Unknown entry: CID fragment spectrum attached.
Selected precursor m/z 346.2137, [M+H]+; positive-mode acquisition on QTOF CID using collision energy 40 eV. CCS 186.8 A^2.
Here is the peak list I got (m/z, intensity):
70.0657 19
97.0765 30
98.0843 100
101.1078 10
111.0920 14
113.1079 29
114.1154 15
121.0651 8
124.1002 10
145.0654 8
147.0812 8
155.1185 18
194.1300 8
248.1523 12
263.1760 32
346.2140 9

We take [M+H]+, so the intact neutral weighs 346.2137 - 1.0073 = 345.2064 Da.
There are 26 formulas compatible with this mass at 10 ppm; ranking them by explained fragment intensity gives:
C19H27N3O3 +3.4 ppm, 100%
C13H28N7O2P +6.4 ppm, 98%
C12H24FN9O2 +7.9 ppm, 98%
C14H28ClN7O +5.9 ppm, 95%
Taking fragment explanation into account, C19H27N3O3 ranks highest (+3.4 ppm; RDBE 8).
With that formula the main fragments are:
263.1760 C15H23N2O2+, loss of C4H5NO
113.1079 C6H13N2+, loss of C13H15NO3
98.0843 C5H10N2+, loss of C14H18NO3
97.0765 C5H9N2+, loss of C14H19NO3
70.0657 C4H8N+, loss of C15H20N2O3
These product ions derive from Cc1ccc(OCC(O)CN2CCN(Cc3cc(C)on3)CC2)cc1, molecular formula C19H27N3O3.
